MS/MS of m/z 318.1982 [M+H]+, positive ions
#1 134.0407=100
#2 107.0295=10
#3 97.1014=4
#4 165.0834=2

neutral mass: 317.1903
candidate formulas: C18H24FN3O (+1.8 ppm), C16H29FNO2P (-3.4 ppm), C15H28FN3OS (-8.8 ppm); 16 CHNOPSFCl formulas within 10 ppm
formula: C18H24FN3O
rdbe: 8
groups: amide; secondary amine; nitrile; benzene ring; aryl fluoride
smiles: CN(Cc1cc(C#N)ccc1F)C(=O)CNC1CCCCC1C
name: N-[(5-cyano-2-fluorophenyl)methyl]-N-methyl-2-[(2-methylcyclohexyl)amino]acetamide
instrument: Bruker timsTOF Pro 2
collision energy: 60 eV
ccs: 182.1
